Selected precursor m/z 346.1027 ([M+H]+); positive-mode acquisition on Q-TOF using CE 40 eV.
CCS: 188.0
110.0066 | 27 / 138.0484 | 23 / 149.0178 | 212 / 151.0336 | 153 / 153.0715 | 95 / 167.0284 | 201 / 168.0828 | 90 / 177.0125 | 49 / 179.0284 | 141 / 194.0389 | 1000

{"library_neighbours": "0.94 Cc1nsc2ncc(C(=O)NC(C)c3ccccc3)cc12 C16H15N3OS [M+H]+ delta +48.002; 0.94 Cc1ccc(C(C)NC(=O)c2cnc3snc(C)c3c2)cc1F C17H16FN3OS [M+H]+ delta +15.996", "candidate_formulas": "C17H16FN3O2S (+2.0 ppm), C22H16FNS (-9.6 ppm), C16H24ClNOS2 (-9.7 ppm); 83 CHNOPSFCl formulas within 10 ppm", "formula": "C17H16FN3O2S", "fragments": "168.0828 C9H11FNO+, 153.0715 C9H10FO+", "smiles": "COc1cc(C(C)NC(=O)c2cnc3snc(C)c3c2)ccc1F", "name": "N-[1-(4-fluoro-3-methoxyphenyl)ethyl]-3-methyl-[1,2]thiazolo[5,4-b]pyridine-5-carboxamide"}
